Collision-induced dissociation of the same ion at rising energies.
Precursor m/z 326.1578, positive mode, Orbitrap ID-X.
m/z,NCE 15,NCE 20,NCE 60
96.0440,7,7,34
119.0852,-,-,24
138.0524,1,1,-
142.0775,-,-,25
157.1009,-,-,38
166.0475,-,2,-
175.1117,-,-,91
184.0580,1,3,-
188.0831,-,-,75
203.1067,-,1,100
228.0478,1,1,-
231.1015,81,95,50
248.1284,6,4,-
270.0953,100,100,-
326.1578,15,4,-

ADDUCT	[M+Na]+
FRAGMENTS	270.0953 C10H17NNaO6+, 96.0440 C5H6NO+
FORMULA	C14H25NO6
SMILES	C(=O)(NC(CCC(=O)OC)C(=O)OC(C)(C)C)OC(C)C
